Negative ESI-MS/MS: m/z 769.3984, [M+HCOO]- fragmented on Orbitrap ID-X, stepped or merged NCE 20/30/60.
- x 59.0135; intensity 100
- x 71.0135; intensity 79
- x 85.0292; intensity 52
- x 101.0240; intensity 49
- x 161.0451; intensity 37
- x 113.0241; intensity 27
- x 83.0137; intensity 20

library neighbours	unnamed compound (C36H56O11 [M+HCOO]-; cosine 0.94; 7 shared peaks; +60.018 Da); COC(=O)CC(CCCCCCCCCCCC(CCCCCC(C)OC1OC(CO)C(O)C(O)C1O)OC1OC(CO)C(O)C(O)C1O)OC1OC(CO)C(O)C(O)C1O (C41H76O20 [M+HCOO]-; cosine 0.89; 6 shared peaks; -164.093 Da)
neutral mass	724.4034
formula	C38H60O13
precursor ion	C39H61O15-
smiles	CC(=O)OC(C)(C)CCC(=O)C(C)(O)C1C(O)CC2(C)C3CC=C4C(CC(O)C(OC5OC(CO)C(O)C(O)C5O)C4(C)C)C3(C)C(=O)CC12C
